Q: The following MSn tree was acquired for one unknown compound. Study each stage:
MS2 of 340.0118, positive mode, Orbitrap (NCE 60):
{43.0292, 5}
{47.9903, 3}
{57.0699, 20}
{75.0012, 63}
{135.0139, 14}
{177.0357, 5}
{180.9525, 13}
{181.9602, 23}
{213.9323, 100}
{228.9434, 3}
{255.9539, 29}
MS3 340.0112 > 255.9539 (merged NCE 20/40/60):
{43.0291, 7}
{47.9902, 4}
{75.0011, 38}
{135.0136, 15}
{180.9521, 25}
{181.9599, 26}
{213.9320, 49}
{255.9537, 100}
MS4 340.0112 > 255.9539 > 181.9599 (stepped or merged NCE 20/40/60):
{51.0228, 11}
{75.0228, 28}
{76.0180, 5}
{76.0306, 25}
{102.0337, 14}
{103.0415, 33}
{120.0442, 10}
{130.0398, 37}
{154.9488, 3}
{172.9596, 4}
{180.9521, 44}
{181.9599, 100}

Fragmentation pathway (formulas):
C13H15BrN3OS+ -(C5H8O)-> C8H7BrN3S+
How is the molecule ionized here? [M+H]+. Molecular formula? C13H14BrN3OS. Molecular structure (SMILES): CC(C)CC(=O)Nc1nc(-c2ccc(Br)cc2)ns1.
